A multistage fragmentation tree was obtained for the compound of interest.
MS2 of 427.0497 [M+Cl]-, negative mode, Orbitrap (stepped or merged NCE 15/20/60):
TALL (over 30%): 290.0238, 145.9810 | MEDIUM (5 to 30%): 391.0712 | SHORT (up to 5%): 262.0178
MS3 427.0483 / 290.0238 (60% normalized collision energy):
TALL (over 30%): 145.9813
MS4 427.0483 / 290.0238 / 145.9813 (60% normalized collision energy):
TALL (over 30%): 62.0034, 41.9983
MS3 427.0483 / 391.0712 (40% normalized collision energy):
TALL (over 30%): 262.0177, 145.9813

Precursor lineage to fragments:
C16H14Cl2FN6O3-, minus ClH gives C16H13ClFN6O3-
1. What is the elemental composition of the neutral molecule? C16H14ClFN6O3
2. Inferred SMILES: NC(CC(=O)O)Cn1nnc(-c2ccc(Oc3ncc(Cl)cc3F)cc2)n1
